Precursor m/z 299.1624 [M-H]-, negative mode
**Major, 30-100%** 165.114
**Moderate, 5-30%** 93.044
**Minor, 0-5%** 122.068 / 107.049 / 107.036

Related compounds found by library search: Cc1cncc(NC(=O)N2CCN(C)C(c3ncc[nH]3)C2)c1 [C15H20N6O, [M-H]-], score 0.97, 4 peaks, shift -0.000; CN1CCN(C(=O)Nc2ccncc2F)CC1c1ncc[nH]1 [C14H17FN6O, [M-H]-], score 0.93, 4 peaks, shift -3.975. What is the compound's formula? C15H20N6O. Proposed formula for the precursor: C15H19N6O-. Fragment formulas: 165.114 C8H13N4-, 93.044 C5H5N2-. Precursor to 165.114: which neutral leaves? C7H6N2O. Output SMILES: Cc1ccncc1NC(=O)N1CCN(C)C(c2ncc[nH]2)C1. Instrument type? Bruker timsTOF Pro 2. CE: stepped 20/40/60 eV. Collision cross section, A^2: 193.6.
